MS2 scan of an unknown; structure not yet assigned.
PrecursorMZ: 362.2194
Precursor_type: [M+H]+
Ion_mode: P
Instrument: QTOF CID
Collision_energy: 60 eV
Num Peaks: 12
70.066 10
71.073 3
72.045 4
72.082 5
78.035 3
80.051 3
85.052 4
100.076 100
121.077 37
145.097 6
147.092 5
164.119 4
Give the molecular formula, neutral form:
C18H27N5O3
Assigned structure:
CN1CCOC(C(=O)NCCC(=O)N2CCN(c3ccccn3)CC2)C1
Give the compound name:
4-methyl-N-{3-oxo-3-[4-(pyridin-2-yl)piperazin-1-yl]propyl}morpholine-2-carboxamide
